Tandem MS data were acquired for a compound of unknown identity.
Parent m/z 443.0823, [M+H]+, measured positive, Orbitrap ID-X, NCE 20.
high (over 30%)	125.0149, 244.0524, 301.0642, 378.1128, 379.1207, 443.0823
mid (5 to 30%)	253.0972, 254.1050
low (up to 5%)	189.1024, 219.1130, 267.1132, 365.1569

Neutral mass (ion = [M+H]+): 443.0823 - 1.0073 = 442.0750 Da.
Mass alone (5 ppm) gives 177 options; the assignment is C22H19ClN2O4S, error -0.9 ppm, RDBE 14.
The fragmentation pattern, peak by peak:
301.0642 C15H13N2O3S+, loss of C7H7ClO
254.1050 C15H14N2O2+, loss of C7H6ClO2S
253.0972 C15H13N2O2+, loss of C7H7ClO2S
125.0149 C7H6Cl+, loss of C15H14N2O4S; chlorobenzyl
Interpreted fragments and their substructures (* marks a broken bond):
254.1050 *Nc1ccc2c(c1)C(=O)N(C)c1cc(C)ccc1O2
253.0972 *Nc1ccc2c(c1)C(=O)N(C)c1cc(C)ccc1O2
125.0149 *Cc1ccccc1Cl
Structure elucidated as Cc1ccc2c(c1)N(C)C(=O)c1cc(NS(=O)(=O)Cc3ccccc3Cl)ccc1O2; its formula is C22H19ClN2O4S.
